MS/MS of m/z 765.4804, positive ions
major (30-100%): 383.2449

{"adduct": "[2M+H]+", "formula": "C22H30N4O2", "instrument": "Bruker timsTOF Pro 2", "collision_energy": "20 eV", "ccs": "273.4"}
